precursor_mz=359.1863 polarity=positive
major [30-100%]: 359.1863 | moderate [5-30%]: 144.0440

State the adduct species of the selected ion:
[M+H]+
Give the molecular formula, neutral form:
C22H22N4O
Composition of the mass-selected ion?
C22H23N4O+
Note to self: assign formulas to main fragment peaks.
144.0440 C9H6NO+
What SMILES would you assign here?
[nH]1c(CC2CCN(C(=O)c3ccc(C#N)cc3C)CC2)nc2ccccc12
MS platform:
Orbitrap ID-X
CE:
NCE 20
